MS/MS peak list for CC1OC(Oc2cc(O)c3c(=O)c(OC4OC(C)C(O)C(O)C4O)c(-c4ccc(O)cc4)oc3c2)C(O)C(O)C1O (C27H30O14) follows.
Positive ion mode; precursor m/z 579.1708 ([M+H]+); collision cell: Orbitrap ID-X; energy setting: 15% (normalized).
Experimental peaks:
m/z Abundance ion
57.0334 0.05 C3H5O+
71.0489 0.33 C4H7O+
85.0282 0.65 C4H5O2+
129.0544 0.49 C6H9O3+
147.0650 0.08 C6H11O4+
287.0556 1.00 C15H11O6+
433.1133 0.56 C21H21O10+
